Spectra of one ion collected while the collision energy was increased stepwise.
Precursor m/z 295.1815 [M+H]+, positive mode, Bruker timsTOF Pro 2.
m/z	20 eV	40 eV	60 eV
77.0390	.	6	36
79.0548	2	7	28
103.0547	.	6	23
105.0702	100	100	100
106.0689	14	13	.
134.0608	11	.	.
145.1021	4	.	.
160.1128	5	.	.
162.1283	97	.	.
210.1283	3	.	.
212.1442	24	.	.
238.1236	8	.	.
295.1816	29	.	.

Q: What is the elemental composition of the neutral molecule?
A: C19H22N2O
Q: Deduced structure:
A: Cc1ccccc1CN(C(=O)c1[nH]ccc1C1CC1)C1CC1
Q: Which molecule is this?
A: N,3-dicyclopropyl-N-[(2-methylphenyl)methyl]-1H-pyrrole-2-carboxamide
